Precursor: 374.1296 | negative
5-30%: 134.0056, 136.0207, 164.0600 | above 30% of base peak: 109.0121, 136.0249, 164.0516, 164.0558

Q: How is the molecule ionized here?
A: [M+HCOO]-
Q: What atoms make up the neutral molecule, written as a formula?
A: C16H19N5OS
Q: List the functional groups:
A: urea, thioether, benzene ring
Q: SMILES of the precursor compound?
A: O=C(NCc1nnc2n1CCC2)NC1CCSc2ccccc21
Q: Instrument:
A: Bruker timsTOF Pro 2
Q: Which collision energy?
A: 60 eV
Q: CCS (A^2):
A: 188.2
